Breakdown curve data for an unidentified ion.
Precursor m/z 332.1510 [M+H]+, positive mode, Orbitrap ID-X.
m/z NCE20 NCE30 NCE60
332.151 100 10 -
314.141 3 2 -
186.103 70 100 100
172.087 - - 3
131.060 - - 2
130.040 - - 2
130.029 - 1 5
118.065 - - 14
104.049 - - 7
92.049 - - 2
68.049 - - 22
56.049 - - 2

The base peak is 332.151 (C19H18N5O+) when the collision energy is low and 186.103 (C11H12N3+) when it is high.
Q: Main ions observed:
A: 186.103 C11H12N3+; 118.065 C8H8N+
Q: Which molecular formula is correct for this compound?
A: C19H17N5O
Q: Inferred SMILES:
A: Cn1c(CCNC(=O)c2cccc(C#N)c2)nnc1-c1ccccc1
